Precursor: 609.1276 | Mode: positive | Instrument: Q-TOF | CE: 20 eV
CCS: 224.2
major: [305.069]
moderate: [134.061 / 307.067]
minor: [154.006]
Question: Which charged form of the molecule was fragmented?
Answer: [2M+H]+
Question: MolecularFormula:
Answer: C15H13ClN2O3
Question: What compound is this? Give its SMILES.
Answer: CNc1ccccc1C(=O)Nc1ccc(Cl)c(C(=O)O)c1
